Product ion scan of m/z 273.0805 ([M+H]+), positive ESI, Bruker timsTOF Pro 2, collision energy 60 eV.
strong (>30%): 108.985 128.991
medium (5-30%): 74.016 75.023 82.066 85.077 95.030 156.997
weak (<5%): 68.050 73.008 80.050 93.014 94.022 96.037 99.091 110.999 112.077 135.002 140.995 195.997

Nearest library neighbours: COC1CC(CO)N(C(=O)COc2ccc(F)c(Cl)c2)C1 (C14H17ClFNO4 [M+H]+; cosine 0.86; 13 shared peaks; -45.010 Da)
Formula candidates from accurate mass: C12H14ClFN2O2 (+1.6 ppm), C9H15ClF2N2O3 (-2.6 ppm), C8H12F4N4S (+4.9 ppm), C18H9FN2 (-6.4 ppm), C7H17ClN4O3S (+8.2 ppm); 31 CHNOPSFCl formulas within 10 ppm
Predicted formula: C12H14ClFN2O2
Product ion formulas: 128.991 C6H3ClF+, 95.030 C6H4F+, 85.077 C4H9N2+
Neutral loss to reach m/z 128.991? C6H12N2O2
Substructure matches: amide, primary amine, benzene ring, pyrrolidine, aryl fluoride, aryl chloride
Propose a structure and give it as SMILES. NC1CCN(C(=O)COc2ccc(F)c(Cl)c2)C1
